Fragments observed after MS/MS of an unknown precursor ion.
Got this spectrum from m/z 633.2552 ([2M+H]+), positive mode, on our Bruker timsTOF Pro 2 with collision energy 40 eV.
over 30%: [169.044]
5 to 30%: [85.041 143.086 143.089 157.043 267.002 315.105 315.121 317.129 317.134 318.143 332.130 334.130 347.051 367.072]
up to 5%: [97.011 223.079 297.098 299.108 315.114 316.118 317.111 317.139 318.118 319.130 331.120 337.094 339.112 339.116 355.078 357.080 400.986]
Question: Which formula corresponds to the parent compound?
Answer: C17H20N2O2S
Question: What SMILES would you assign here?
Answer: O=C(NCc1ccsc1)NCC1CCOC1c1ccccc1
